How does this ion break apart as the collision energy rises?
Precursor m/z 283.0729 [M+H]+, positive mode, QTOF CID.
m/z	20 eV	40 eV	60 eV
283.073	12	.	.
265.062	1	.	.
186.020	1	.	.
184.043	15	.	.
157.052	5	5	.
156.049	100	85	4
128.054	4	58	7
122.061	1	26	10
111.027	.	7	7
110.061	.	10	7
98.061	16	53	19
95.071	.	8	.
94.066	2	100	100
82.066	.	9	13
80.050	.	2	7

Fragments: 184.043 C8H10NO2S+; 98.061 C5H8NO+; 82.066 C5H8N+
Formula: C10H13F3N2O2S
Smiles: CC12CCC(=O)N1C(C(=O)NCC(F)(F)F)CS2
